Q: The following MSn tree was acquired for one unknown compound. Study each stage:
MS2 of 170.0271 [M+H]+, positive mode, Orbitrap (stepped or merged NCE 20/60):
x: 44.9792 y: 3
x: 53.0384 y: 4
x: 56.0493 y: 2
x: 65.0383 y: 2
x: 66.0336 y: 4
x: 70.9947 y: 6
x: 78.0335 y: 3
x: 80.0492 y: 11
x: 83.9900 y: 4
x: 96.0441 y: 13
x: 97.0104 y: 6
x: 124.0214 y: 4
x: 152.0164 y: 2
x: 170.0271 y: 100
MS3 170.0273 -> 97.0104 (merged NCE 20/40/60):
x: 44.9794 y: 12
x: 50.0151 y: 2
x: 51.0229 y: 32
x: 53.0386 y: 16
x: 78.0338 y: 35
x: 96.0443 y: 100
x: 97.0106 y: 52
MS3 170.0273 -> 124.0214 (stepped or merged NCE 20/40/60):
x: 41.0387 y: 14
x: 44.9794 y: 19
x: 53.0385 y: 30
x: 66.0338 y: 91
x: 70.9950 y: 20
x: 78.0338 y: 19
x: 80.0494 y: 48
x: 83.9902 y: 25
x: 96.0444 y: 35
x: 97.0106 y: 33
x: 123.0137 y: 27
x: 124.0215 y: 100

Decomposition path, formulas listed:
C7H8NO2S+ -(CH2O2)-> C6H6NS+
Formula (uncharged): C7H7NO2S. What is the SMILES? OC(=O)c1nc2c(s1)CCC2.
